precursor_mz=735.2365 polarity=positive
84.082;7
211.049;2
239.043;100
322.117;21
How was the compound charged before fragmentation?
[2M+H]+
What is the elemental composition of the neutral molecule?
C17H16F3N3O3
Any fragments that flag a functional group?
84.082 = tetrahydropyridinium (piperidine type)
Calc. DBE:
10
Detected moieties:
carboxylic acid; amide; benzene ring; piperidine; pyrazole; trifluoromethyl
What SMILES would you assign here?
O=C(O)C1CCCCN1C(=O)c1cccc(-n2ccc(C(F)(F)F)n2)c1
What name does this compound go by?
(2R)-1-{3-[3-(trifluoromethyl)-1H-pyrazol-1-yl]benzoyl}piperidine-2-carboxylic acid
Instrument:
Bruker timsTOF Pro 2
Collision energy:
60 eV
Collision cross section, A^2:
249.5
